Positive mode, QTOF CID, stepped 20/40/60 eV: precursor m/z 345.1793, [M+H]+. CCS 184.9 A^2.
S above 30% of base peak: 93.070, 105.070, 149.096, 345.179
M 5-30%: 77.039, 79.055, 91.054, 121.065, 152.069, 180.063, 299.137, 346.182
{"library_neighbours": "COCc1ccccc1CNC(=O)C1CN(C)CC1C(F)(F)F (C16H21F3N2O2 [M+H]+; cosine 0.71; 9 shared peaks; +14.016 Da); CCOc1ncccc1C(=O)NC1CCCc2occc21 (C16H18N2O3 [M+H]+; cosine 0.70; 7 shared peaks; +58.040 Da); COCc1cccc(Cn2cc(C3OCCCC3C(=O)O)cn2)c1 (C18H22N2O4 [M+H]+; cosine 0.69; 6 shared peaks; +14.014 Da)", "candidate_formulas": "C14H24F4N2O3 (-0.8 ppm), C17H23F3N2O2 (+2.5 ppm), C22H26ClF (+3.8 ppm), C12H24N8O2S (-6.6 ppm), C20H20N6 (-8.5 ppm); 51 CHNOPSFCl formulas within 10 ppm", "formula": "C17H23F3N2O2", "precursor_ion": "C17H24F3N2O2+", "fragments": "149.096 C10H13O+; 105.070 C8H9+; 93.070 C7H9+", "rdbe": "6", "smiles": "CCOCc1ccc(CNC(=O)C2CN(C)CC2C(F)(F)F)cc1"}
